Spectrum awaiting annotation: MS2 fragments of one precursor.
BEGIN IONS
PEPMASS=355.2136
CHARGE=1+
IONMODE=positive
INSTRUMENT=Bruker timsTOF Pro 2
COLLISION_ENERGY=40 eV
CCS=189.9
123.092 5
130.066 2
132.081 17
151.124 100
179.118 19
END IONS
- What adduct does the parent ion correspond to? [M+H]+
- Which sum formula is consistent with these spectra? C20H26N4O2
- Propose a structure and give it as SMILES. CCc1nn(C)c(CC)c1CC(=O)N1Cc2ccccc2CC1C(N)=O
